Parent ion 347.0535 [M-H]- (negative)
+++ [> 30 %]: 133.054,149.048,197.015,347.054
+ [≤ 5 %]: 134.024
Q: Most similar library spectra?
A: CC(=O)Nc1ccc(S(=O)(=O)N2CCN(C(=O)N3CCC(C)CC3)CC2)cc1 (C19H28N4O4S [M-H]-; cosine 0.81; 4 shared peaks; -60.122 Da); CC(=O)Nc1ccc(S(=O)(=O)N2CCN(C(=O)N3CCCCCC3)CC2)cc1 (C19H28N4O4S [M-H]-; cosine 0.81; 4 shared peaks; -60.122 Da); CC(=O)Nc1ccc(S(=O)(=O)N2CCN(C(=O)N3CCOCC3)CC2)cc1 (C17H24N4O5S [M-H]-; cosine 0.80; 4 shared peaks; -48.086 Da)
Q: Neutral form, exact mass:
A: 348.0602
Q: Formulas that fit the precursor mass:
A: C16H16N2O3S2 (+1.6 ppm), C21H10F2O3 (+2.8 ppm), C11H17ClN6OS2 (+4.0 ppm), C16H11ClF2N4O (+5.3 ppm), C9H21N2O6PS2 (+8.4 ppm); 124 CHNOPSFCl formulas within 10 ppm
Q: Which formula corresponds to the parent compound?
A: C16H16N2O3S2
Q: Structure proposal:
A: CC(=O)Nc1ccc(S(=O)(=O)N2CCSc3ccccc32)cc1
Q: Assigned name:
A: N-[4-(3,4-dihydro-2H-1,4-benzothiazine-4-sulfonyl)phenyl]acetamide
Q: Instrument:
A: Bruker timsTOF Pro 2
Q: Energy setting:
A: 20 eV
Q: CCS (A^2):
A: 178.3
